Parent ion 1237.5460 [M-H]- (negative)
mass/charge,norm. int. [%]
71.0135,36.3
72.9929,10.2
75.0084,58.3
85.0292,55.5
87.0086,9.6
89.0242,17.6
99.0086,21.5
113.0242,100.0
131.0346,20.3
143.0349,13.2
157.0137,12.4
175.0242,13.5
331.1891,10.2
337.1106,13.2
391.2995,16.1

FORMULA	C57H90O29
RDBE	13
CLASS	Terpene glycosides
SMILES	CC1OC(OC2C(OC(=O)C34CCC(C)(C)CC3C3=CCC5C6(C)CC(O)C(OC7OC(C(=O)O)C(O)C(O)C7O)C(C)(CO)C6C(O)CC5(C)C3(C)CC4O)OC(CO)C2O)C(O)C(O)C1OC1OCC(O)C(OC2OCC(O)(CO)C2O)C1O
INSTRUMENT	Orbitrap ID-X
COLLISION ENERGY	NCE 45
